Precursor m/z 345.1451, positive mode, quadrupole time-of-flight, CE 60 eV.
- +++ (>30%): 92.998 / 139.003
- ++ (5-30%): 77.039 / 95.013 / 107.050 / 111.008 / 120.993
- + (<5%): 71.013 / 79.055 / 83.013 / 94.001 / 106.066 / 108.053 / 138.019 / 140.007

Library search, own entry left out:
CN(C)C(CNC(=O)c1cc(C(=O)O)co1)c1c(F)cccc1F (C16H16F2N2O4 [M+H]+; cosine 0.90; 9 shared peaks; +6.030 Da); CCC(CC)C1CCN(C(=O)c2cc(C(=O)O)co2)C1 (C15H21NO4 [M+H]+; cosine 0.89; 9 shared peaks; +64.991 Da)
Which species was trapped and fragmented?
[M+H]+
Candidate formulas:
C13H23F3N2O3S (-0.9 ppm), C18H20N2O5 (+1.7 ppm), C14H26ClFO6 (-6.9 ppm); 70 CHNOPSFCl formulas within 10 ppm
Formula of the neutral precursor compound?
C18H20N2O5
Major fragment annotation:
139.003 C6H3O4+, 120.993 C6HO3+, 111.008 C5H3O3+, 95.013 C5H3O2+, 92.998 C5HO2+
Annotated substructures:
carboxylic acid; amide; benzene ring; furan
Q: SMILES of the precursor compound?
CC(=O)N(Cc1ccc(NC(=O)c2cc(C(=O)O)co2)cc1)C(C)C
